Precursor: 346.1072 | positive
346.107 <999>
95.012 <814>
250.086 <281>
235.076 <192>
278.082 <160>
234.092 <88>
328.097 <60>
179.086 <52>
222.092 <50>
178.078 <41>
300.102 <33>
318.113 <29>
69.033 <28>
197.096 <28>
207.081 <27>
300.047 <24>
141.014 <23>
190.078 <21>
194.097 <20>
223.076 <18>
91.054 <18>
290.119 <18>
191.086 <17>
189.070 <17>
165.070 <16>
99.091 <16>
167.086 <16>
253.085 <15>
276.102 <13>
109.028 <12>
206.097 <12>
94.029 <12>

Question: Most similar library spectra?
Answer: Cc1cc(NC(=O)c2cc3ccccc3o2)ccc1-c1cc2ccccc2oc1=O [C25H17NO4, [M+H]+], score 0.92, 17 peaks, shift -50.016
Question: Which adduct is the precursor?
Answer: [M+H]+
Question: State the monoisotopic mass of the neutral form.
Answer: 345.1001
Question: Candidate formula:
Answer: C21H15NO4
Question: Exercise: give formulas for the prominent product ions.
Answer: 328.097 C21H14NO3+; 278.082 C17H12NO3+; 250.086 C16H12NO2+; 235.076 C16H11O2+; 234.092 C16H12NO+; 222.092 C15H12NO+; 179.086 C14H11+; 95.012 C5H3O2+
Question: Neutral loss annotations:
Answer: H2O (water) to 328.097
Question: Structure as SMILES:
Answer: Cc1cc(NC(=O)c2ccco2)ccc1-c1cc2ccccc2oc1=O
Question: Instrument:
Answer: Orbitrap ID-X
Question: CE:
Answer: NCE 20/45/60 merged
